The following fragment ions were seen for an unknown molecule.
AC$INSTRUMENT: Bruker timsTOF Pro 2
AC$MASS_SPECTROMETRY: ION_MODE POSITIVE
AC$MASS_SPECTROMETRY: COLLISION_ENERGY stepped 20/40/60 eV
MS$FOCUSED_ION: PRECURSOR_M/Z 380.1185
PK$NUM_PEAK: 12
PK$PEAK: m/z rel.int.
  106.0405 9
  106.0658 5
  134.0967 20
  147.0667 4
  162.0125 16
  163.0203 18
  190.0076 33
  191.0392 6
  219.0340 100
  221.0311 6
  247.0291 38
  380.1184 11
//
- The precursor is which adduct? [M+H]+
- Neutral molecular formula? C19H17N5O2S
- Tentative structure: O=C(NCC(=O)N1CCCc2ccccc21)c1cnc(-c2ncccn2)s1
